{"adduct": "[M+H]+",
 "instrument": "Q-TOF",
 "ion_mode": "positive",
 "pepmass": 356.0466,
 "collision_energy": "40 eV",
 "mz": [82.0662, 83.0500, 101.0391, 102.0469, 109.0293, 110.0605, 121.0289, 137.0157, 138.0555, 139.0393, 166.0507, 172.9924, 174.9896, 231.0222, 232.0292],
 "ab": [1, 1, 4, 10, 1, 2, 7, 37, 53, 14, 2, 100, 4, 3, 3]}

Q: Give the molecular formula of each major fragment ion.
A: 172.9924 C8H7Cl2+, 138.0555 C7H8NO2+, 137.0157 C8H6Cl+
Q: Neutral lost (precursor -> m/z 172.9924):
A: C8H9NO4
Q: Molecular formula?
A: C16H15Cl2NO4
Q: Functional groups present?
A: carboxylic acid; amide; benzene ring; furan; aryl chloride
Q: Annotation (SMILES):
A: Cc1coc(CC(=O)O)c1C(=O)NC(C)c1ccc(Cl)cc1Cl
Q: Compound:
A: 2-(3-{[(1S)-1-(2,4-dichlorophenyl)ethyl]carbamoyl}-4-methylfuran-2-yl)acetic acid
